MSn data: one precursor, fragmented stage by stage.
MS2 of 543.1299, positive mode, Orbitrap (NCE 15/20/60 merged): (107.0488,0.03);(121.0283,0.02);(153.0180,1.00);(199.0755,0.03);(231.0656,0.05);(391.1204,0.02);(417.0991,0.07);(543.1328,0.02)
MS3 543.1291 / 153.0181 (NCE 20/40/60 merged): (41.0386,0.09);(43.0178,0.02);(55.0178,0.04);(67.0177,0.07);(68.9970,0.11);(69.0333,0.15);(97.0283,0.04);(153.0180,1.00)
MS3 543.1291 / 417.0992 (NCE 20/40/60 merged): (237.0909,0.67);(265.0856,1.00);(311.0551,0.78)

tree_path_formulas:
C30H23O10+, minus C23H18O6 gives C7H5O4+
C30H23O10+, minus C6H6O3 gives C24H17O7+
{"adduct": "[M+H]+", "formula": "C30H22O10", "class": "Flavonoids / Biflavonoids and polyflavonoids", "smiles": "O=C1c2c(O)cc(O)cc2OC(c2ccc(O)cc2)C1C1C(=O)c2c(O)cc(O)cc2OC1c1ccc(O)cc1"}
